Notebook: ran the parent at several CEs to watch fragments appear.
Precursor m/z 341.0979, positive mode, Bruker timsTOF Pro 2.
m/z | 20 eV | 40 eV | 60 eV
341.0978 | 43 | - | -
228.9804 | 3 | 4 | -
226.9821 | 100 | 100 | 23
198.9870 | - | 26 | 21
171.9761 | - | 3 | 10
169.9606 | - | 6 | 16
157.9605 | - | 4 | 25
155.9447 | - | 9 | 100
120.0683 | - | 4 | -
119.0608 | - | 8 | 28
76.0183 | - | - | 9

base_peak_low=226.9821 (C8H8BrN2O+); base_peak_high=155.9447 (C5H3BrN+)
Give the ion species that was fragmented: [M+H]+. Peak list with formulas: 226.9821 C8H8BrN2O+; 198.9870 C7H8BrN2+; 169.9606 C6H5BrN+; 157.9605 C5H5BrN+; 155.9447 C5H3BrN+; 119.0608 C7H7N2+. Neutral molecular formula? C14H21BrN4O. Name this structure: 5-bromo-3-(3,5-dimethylpiperazine-1-carbonyl)-N,N-dimethylpyridin-2-amine. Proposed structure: CC1CN(C(=O)c2cc(Br)cnc2N(C)C)CC(C)N1.
